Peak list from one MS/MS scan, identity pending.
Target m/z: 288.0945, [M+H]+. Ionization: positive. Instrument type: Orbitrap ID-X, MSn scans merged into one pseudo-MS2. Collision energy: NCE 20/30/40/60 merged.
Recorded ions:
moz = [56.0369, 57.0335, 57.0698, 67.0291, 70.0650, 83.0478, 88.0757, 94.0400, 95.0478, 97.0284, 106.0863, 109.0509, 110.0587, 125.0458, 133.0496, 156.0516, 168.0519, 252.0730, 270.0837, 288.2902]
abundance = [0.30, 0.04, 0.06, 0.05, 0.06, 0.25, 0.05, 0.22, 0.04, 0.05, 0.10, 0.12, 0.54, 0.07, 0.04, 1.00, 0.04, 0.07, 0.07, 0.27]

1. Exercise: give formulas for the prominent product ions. 156.0516 C4H6N5O2+; 110.0587 C4H6N4+; 109.0509 C4H5N4+; 106.0863 C4H12NO2+; 94.0400 C4H4N3+
2. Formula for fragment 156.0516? C4H6N5O2+
3. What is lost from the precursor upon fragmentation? C5H8O4 (an anhydropentose) to 156.0516
4. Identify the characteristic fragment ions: 57.0698 = butyl cation
5. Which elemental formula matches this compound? C9H13N5O6
6. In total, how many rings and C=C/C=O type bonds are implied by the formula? 6
7. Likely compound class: Carbohydrates and carbohydrate conjugates
8. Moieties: alcohol, nitro, pyrimidine
9. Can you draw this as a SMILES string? Nc1ncnc(NC2OC(CO)C(O)C2O)c1[N+](=O)[O-]
10. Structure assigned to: Clitocine
11. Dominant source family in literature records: Tricholomataceae
